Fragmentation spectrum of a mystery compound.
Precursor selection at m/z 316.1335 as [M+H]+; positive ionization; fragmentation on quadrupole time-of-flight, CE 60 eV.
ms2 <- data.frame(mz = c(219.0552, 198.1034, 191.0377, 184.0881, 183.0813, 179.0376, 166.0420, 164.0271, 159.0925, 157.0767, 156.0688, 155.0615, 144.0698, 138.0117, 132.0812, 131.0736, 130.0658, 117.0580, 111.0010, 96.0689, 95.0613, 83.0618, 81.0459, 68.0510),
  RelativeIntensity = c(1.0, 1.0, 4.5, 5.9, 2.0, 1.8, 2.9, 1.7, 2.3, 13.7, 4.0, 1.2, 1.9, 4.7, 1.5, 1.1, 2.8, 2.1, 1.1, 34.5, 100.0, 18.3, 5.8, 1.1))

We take [M+H]+, so the intact neutral weighs 316.1335 - 1.0073 = 315.1262 Da.
Of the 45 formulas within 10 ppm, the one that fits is C16H18ClN5 (+3.7 ppm, RDBE 10).
Taking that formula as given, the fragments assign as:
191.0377 C10H8ClN2+, loss of C6H11N3
157.0767 C10H9N2+, loss of C6H10ClN3
156.0688 C10H8N2+, loss of C6H11ClN3
96.0689 C5H8N2+, loss of C11H11ClN3
95.0613 C5H7N2+, loss of C11H12ClN3
83.0618 C4H7N2+, loss of C12H12ClN3
81.0459 C4H5N2+, loss of C12H14ClN3
The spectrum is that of 1-(2-chlorophenyl)-5-ethyl-N-[(1-methyl-1H-imidazol-5-yl)methyl]-1H-pyrazol-4-amine, C16H18ClN5, SMILES CCc1c(NCc2cncn2C)cnn1-c1ccccc1Cl.
